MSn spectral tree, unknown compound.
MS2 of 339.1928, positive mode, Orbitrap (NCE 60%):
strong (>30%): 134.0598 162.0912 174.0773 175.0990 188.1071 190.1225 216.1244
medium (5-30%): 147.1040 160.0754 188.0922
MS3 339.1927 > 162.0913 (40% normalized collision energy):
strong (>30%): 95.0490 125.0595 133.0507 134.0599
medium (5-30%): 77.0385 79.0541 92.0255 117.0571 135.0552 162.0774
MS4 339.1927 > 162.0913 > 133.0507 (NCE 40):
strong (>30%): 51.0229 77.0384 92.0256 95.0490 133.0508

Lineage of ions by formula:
C18H23N6O+ -(C8H11N5)-> C10H12NO+
{"adduct": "[M+H]+", "formula": "C18H22N6O", "smiles": "COc1cccc(N2CCCC(Nc3ncnc4c3cnn4C)C2)c1"}
